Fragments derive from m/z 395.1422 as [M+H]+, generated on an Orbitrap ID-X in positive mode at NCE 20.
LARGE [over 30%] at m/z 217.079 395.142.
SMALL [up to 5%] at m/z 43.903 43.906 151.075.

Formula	C22H22N2O3S
Fragments	217.079 C12H13N2S+
Groups	amide; methoxy; benzene ring; thiazole
Name	2-(3,5-DIMETHOXYPHENYL)-1-[5-(2-METHYL-1,3-THIAZOL-4-YL)-2,3-DIHYDRO-1H-INDOL-1-YL]ETHAN-1-ONE
Smiles	COc1cc(CC(=O)N2CCc3cc(-c4csc(C)n4)ccc32)cc(OC)c1
